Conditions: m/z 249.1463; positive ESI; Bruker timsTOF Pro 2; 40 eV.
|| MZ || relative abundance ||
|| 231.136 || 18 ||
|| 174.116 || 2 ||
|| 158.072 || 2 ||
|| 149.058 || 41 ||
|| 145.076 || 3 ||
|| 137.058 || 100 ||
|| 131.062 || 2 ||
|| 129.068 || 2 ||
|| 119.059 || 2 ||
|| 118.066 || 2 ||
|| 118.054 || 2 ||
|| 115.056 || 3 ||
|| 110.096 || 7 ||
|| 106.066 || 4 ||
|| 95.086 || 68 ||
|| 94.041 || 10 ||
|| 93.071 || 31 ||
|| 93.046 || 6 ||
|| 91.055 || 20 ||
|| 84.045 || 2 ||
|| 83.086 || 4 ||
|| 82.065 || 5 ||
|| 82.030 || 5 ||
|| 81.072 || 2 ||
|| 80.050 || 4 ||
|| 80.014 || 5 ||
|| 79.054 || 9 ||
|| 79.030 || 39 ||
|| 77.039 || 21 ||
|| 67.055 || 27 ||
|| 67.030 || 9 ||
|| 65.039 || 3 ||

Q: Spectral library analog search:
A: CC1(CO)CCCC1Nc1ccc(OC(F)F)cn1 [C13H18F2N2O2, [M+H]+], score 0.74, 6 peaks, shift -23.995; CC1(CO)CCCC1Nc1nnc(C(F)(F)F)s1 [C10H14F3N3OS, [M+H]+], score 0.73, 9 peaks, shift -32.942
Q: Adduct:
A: [M+H]+
Q: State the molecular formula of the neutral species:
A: C11H16N6O
Q: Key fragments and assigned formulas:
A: 149.058 C5H5N6+; 137.058 C4H5N6+; 95.086 C7H11+
Q: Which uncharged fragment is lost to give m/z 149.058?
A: C6H12O
Q: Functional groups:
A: alcohol
Q: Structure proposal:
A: OC1(CNc2ccc3nnnn3n2)CCCCC1
